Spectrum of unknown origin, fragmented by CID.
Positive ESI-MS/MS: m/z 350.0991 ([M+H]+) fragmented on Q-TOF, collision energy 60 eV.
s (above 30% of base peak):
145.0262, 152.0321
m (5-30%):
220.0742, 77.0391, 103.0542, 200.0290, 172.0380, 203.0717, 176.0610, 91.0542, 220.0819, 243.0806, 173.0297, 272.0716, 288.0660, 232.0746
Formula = C18H14F3NO3
Smiles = COCc1c(C(=O)Nc2ccc(C(F)(F)F)cc2)oc2ccccc12
